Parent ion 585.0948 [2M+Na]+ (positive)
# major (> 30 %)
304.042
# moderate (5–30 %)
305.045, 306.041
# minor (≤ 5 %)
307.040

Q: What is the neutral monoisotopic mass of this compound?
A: 281.0522
Q: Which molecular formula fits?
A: C13H12FNO3S
Q: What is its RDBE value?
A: 8
Q: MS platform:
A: Bruker timsTOF Pro 2
Q: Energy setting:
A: stepped 20/40/60 eV
Q: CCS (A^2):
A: 231.3
